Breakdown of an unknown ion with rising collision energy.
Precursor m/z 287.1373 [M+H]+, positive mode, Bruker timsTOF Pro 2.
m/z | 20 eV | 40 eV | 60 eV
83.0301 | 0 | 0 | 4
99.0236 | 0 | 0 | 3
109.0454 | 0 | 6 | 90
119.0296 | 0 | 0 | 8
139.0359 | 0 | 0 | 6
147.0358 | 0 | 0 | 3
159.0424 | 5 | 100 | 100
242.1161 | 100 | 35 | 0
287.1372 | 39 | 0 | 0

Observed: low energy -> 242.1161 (C13H15F3N+) base peak; high energy -> 159.0424 (C8H6F3+) base peak.
Formula	C14H17F3N2O
Smiles	NC(=O)C1CCCCN1Cc1ccccc1C(F)(F)F
Name	1-{[2-(trifluoromethyl)phenyl]methyl}piperidine-2-carboxamide
